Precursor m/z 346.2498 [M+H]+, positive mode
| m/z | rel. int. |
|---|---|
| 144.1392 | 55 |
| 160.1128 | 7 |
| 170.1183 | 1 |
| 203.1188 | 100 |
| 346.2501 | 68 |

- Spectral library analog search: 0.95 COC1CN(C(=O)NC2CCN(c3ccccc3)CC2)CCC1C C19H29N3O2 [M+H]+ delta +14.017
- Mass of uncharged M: 345.2416
- Suggest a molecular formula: C20H31N3O2
- Can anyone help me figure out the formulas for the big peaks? 203.1188 C12H15N2O+; 160.1128 C11H14N+; 144.1392 C8H18NO+
- Give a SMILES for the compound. CC(C)COC1CCN(C(=O)NC2CCN(c3ccccc3)CC2)C1
- Instrument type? Bruker timsTOF Pro 2
- Energy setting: 20 eV
- Collision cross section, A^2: 191.3
